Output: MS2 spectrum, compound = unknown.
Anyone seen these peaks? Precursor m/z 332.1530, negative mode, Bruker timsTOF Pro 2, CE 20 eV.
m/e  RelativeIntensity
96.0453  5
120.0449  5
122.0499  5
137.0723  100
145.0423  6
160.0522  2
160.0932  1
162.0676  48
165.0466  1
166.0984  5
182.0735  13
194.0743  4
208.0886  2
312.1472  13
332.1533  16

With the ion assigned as [M-H]-, the free molecule has mass 332.1530 + 1.0073 = 333.1603.
Got 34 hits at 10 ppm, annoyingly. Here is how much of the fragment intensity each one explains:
C16H20FN5O2 +0.5 ppm, 99%
C13H21F2N5O3 -2.9 ppm, 99%
C11H21ClFN9 +3.1 ppm, 99%
C14H25FN3O3P -4.4 ppm, 98%
C13H24FN5O2S -9.6 ppm, 99%
NOTE: C16H20FN5O2 and C13H21F2N5O3 tie on coverage -> reporting C16H20FN5O2 (+0.5 ppm, RDBE 9)
Identify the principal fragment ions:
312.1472 C16H18N5O2-, loss of hydrogen fluoride (FH)
182.0735 C8H9FN3O-, loss of C8H10N2O
166.0984 C8H12N3O-, loss of C8H7FN2O
162.0676 C8H8N3O-, loss of C8H11FN2O
137.0723 C7H9N2O-, loss of C9H10FN3O
120.0449 C7H6NO-, loss of C9H13FN4O
96.0453 C5H6NO-, loss of C11H13FN4O
The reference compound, Cc1noc(C2CCCN(C(=O)NC(C)c3ccncc3F)C2)n1, has the formula C16H20FN5O2.
